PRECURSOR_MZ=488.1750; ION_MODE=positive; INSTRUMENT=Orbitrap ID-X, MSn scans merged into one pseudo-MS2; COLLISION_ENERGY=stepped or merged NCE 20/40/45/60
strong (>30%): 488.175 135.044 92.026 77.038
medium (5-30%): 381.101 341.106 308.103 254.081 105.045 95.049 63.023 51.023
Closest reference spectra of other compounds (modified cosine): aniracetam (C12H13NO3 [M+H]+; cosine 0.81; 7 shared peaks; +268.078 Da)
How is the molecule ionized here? [M+H]+
Neutral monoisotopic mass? 487.1678
What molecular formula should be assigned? C26H25N5O3S
Annotate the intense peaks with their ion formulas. 381.101 C19H17N4O3S+; 341.106 C17H17N4O2S+; 135.044 C8H7O2+; 95.049 C6H7O+; 92.026 C6H4O+; 77.038 C6H5+; 63.023 C5H3+
Groups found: amide, methoxy, thioether, benzene ring
Structure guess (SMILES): c1cc(C)ccc1NC(=O)CSc1nnc(-c2ccc(NC(=O)c3ccccc3OC)cc2)n1C
